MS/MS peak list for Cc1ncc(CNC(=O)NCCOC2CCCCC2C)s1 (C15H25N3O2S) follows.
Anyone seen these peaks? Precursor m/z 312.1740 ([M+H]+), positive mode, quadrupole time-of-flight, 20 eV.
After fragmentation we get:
312.175(80), 216.081(999), 198.070(42), 158.155(40), 155.028(194)
112.022(38), 100.022(190), 97.102(27)
